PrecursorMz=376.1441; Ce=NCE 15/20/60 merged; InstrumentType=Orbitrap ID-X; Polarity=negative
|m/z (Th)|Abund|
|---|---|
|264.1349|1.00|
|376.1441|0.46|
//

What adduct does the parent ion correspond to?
[M+Cl]-
Formula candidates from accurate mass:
C10H25FN7O3P (+1.9 ppm), C19H23N3O3 (+2.2 ppm), C17H25F2N3S (+2.9 ppm); 21 CHNOPSFCl formulas within 5 ppm
Based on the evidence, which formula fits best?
C19H23N3O3
Assigned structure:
O=C(NCCNC(=O)N1CCCC1Cc1ccccc1)c1ccco1
